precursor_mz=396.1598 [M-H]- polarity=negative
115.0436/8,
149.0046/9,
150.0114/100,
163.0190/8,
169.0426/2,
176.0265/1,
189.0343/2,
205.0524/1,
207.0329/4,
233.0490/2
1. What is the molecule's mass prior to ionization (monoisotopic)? 397.1669
2. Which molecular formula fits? C21H24ClN5O
3. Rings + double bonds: 12
4. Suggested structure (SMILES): Cc1cc(CN2CCC(N(C)C(=O)c3[nH]c4ccccc4c3Cl)CC2)ncn1
5. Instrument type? Bruker timsTOF Pro 2
6. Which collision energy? 60 eV
7. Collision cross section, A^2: 203.3
